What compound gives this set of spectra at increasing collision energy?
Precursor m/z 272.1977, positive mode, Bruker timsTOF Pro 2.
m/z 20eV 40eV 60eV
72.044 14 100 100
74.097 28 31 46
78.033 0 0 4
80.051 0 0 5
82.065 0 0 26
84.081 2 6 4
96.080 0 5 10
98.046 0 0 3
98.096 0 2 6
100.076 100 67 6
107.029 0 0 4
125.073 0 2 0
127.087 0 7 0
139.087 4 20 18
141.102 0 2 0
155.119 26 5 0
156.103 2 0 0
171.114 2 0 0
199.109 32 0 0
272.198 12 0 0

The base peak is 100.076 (C5H10NO+) when the collision energy is low and 72.044 (C3H6NO+) when it is high.
- How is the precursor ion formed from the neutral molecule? [M+H]+
- Anyone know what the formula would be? C13H25N3O3
- Putative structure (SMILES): CCN(CC)C(=O)NC1CCN(C(=O)COC)CC1
- Which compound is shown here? 3,3-diethyl-1-[1-(2-methoxyacetyl)piperidin-4-yl]urea
